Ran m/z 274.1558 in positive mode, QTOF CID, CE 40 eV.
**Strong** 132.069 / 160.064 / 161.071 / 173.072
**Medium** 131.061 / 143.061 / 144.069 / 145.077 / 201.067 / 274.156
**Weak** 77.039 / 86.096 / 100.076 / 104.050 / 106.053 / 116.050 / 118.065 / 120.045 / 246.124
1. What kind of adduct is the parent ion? [M+H]+
2. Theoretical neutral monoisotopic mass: 273.1477
3. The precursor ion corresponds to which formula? C15H20N3O2+
4. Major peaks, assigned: 173.072 C10H9N2O+; 161.071 C9H9N2O+; 160.064 C9H8N2O+; 143.061 C9H7N2+; 132.069 C8H8N2+
5. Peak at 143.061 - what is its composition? C9H7N2+
6. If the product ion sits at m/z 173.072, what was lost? C5H11NO
7. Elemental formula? C15H19N3O2
8. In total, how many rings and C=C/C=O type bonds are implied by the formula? 8
9. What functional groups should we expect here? amide, benzene ring, imidazole
10. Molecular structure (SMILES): CCN(CC)C(=O)COc1cccc(-n2ccnc2)c1
